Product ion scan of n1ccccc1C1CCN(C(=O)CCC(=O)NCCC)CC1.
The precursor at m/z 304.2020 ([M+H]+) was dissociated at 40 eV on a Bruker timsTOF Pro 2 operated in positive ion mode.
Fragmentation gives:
strong (>30%): 245.1292 146.0972
medium (5-30%): 217.1344 163.1236 161.1080 142.0870 131.0737 118.0656 117.0580 100.0400
weak (<5%): 189.1034 144.0815 130.0660 114.0920
